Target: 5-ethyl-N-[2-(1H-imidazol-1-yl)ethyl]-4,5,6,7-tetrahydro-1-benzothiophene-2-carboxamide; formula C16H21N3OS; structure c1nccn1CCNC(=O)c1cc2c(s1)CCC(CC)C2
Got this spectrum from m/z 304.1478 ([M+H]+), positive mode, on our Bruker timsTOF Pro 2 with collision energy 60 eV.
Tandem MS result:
> 30 %: 193.0691. 5–30 %: 137.0062; 123.0268; 91.0545; 109.0111; 117.0703; 136.0333; 79.0544.
